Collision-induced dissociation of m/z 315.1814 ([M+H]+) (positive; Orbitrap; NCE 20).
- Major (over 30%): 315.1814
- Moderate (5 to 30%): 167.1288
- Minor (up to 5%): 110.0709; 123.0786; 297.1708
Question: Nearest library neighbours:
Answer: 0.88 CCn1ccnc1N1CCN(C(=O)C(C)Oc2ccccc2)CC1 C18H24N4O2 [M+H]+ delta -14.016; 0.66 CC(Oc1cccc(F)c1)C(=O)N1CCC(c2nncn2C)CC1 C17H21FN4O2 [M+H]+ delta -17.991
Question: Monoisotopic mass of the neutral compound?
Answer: 314.1743
Question: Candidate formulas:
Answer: C17H22N4O2 (-0.5 ppm), C9H24ClFN8O (-1.4 ppm), C12H22F4N4O (+3.7 ppm), C14H28F2O3S (+4.5 ppm); 16 CHNOPSFCl formulas within 5 ppm
Question: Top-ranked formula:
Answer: C17H22N4O2
Question: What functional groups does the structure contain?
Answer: amide; benzene ring; piperazine; imidazole
Question: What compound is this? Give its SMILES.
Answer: Cc1ccc(OCC(=O)N2CCN(c3nccn3C)CC2)cc1
